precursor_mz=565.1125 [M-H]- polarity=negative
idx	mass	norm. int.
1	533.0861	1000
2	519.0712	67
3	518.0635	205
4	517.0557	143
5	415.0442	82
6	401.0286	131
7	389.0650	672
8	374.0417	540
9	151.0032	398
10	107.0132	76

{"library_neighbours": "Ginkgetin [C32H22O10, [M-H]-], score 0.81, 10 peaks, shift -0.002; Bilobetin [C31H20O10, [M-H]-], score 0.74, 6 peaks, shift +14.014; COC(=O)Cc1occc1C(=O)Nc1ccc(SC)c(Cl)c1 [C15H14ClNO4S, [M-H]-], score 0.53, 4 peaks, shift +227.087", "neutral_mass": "566.1213", "formula": "C32H22O10", "class": "Biflavonoids and polyflavonoids", "np_class": "Shikimates and Phenylpropanoids; Flavonoids", "smiles": "COc1ccc(-c2cc(=O)c3c(O)cc(O)c(-c4cc(-c5cc(=O)c6c(O)cc(O)cc6o5)ccc4OC)c3o2)cc1", "name": "Isoginkgetin", "main_genus": "Ginkgo", "instrument": "Orbitrap ID-X", "collision_energy": "NCE 45%"}
